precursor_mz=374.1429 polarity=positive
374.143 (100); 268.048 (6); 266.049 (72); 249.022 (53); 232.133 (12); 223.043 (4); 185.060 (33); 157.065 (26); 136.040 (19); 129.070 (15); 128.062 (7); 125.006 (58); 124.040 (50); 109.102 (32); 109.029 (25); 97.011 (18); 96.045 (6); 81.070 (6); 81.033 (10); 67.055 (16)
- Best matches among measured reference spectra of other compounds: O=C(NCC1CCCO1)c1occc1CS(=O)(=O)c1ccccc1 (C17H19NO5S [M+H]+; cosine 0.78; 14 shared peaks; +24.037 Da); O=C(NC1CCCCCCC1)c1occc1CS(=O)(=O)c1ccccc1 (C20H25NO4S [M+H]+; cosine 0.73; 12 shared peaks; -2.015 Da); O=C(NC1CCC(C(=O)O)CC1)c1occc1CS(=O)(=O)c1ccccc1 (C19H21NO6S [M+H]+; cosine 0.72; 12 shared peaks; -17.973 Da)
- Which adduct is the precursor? [M+H-H2O]+
- Exact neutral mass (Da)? 391.1453
- Molecular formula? C20H25NO5S
- The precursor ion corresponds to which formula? C20H24NO4S+
- Main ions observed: 266.049 C12H12NO4S+, 249.022 C12H9O4S+, 125.006 C6H5OS+
- How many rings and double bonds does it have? 9
- Structure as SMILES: O=C(NCC1(O)CCCCCC1)c1occc1CS(=O)(=O)c1ccccc1
- Instrument: Bruker timsTOF Pro 2
- Energy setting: stepped 20/40/60 eV
- Collision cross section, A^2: 189.7
